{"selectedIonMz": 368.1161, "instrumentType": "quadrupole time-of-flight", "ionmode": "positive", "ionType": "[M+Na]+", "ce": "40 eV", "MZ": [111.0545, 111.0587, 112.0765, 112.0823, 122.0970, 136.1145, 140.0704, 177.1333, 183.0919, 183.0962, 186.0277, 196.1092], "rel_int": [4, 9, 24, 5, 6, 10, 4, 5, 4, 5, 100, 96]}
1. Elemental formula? C16H19N5O2S
2. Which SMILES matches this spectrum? NC(=O)c1cccc(NC(=O)N2CCN(Cc3ccsc3)CC2)n1
